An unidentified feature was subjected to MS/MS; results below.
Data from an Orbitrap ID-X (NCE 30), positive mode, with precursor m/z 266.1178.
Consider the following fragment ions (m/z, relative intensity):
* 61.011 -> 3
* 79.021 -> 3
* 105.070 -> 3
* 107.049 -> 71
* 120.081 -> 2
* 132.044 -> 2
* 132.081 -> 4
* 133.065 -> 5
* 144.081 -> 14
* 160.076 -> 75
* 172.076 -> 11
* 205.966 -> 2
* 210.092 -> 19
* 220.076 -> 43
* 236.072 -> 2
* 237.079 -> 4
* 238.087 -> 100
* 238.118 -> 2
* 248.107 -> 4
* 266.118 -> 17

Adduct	[M+H]+
Formula	C17H15NO2
Smiles	CCOc1ccccc1C=C1C(=O)Nc2ccccc21
